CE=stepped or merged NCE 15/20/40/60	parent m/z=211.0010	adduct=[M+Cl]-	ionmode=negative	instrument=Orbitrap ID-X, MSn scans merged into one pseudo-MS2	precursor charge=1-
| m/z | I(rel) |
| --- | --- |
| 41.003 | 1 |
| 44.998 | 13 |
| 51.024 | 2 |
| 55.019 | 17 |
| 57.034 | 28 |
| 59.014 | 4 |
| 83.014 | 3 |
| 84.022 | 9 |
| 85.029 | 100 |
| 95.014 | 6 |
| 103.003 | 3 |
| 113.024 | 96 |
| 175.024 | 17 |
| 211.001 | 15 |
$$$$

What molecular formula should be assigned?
C6H8O6
Annotation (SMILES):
O=CC(O)C1OC(=O)C(O)C1O
So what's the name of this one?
D-Glucurono-3,6-lactone
